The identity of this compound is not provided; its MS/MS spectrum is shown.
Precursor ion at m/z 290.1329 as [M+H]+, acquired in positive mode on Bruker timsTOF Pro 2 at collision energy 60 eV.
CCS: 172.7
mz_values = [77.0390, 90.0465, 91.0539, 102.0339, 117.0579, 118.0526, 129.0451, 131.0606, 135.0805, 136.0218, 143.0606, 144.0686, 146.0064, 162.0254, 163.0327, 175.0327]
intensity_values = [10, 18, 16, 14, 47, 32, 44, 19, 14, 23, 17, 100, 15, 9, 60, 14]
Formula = C15H19N3OS
Smiles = CC(C)C(C)NC(=O)CSc1ncnc2ccccc12
Name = N-(3-methylbutan-2-yl)-2-(quinazolin-4-ylsulfanyl)acetamide
